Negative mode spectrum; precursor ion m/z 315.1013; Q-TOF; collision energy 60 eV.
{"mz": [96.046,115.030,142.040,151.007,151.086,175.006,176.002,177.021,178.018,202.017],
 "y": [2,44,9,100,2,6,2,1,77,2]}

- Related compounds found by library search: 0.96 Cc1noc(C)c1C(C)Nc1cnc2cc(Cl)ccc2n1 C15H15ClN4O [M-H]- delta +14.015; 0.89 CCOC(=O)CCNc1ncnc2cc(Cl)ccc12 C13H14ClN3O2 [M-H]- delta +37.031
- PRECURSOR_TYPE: [M-H]-
- What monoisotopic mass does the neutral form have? 316.1091
- Give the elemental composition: C16H17ClN4O
- Precursor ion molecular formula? C16H16ClN4O-
- Formula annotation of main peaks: 178.018 C8H5ClN3-; 175.006 C9H4ClN2-; 142.040 C8H4N3-
- Which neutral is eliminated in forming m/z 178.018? C8H11NO
- Deduced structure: CCc1noc(CC)c1CNc1cnc2cc(Cl)ccc2n1
